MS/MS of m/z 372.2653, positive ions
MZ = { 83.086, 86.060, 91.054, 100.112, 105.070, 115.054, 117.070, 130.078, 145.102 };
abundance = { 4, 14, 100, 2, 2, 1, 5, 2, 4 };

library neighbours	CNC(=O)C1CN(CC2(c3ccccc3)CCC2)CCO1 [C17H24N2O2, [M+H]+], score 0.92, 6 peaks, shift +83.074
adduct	[M+H]+
neutral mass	371.2573
formula	C22H33N3O2
precursor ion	C22H34N3O2+
fragments	145.102 C11H13+; 117.070 C9H9+; 91.054 C7H7+; 86.060 C4H8NO+; 83.086 C6H11+
smiles	O=C(CCCNC(=O)NC1CCCCC1)NCC1(c2ccccc2)CCC1
name	4-[(cyclohexylcarbamoyl)amino]-N-[(1-phenylcyclobutyl)methyl]butanamide
instrument	Bruker timsTOF Pro 2
collision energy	60 eV
ccs	203.1
